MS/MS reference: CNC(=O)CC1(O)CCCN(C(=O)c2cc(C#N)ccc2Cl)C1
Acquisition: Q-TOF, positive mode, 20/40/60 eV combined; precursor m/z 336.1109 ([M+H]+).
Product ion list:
100.0188 (8%) C7H2N+, 135.9955 (21%) C7H3ClN+, 137.1081 (7%) C8H13N2+, 138.0920 (8%) C8H12NO+, 163.9919 (100%) C8H3ClNO+, 259.0639 (7%) C14H12ClN2O+, 318.1011 (66%) C16H17ClN3O2+, 336.1113 (10%) C16H19ClN3O3+
Ion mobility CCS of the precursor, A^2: 177.0
